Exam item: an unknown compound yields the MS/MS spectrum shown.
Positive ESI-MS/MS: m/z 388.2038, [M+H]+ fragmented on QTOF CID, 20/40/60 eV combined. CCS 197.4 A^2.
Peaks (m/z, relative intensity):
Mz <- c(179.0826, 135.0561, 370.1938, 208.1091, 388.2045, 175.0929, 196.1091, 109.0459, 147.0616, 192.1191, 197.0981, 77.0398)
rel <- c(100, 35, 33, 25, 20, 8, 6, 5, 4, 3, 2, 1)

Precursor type [M+H]+; M(neutral) = 388.2038 - 1.0073 = 387.1965 Da.
We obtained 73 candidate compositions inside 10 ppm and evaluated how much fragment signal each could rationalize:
C18H27F2N3O4 -1.1 ppm, 100%
C21H26FN3O3 +1.8 ppm, 100%
C11H24F3N9O3 +2.8 ppm, 100%
C15H28F3N3O5 -4.1 ppm, 100%
Tied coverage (C21H26FN3O3 / C18H27F2N3O4). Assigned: C21H26FN3O3 | +1.8 ppm | RDBE 10
Proposed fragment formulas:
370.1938 C21H25FN3O2+, loss of water (H2O)
175.0929 C12H12F+, loss of C9H15N3O3
147.0616 C10H8F+, loss of C11H19N3O3
109.0459 C7H6F+, loss of C14H21N3O3; fluorobenzyl
Substructures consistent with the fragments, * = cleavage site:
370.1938 *C1(Cc2cccc(F)c2)CCN(C(=O)c2n[nH]c3c2CC(C)OC3C)CC1
109.0459 *Cc1cccc(F)c1
Taken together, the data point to CC1Cc2c(C(=O)N3CCC(O)(Cc4cccc(F)c4)CC3)n[nH]c2C(C)O1 (C21H26FN3O3).
